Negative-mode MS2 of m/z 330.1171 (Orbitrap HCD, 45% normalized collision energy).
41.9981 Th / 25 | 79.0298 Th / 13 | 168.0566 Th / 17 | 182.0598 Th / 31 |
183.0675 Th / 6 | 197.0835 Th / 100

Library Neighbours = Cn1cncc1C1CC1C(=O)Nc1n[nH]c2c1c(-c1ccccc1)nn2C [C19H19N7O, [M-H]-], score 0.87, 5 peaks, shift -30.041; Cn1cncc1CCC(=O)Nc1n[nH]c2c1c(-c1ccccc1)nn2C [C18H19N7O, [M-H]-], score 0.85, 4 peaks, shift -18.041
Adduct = [M-H]-
Neutral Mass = 331.1245
Candidate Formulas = C16H15F2N5O (-0.3 ppm), C11H27ClN3O2PS (-1.9 ppm), C12H27Cl2N3OS (-2.5 ppm); 27 CHNOPSFCl formulas within 5 ppm
Formula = C16H15F2N5O
Precursor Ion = C16H14F2N5O-
Fragments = 197.0835 C11H9N4-; 183.0675 C10H7N4-; 182.0598 C10H6N4-; 168.0566 C10H6N3-; 41.9981 CNO-
Groups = amide, benzene ring, pyrazole
Smiles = Cn1nc(-c2ccccc2)c2c(NC(=O)C3CC3C(F)F)[nH]nc21
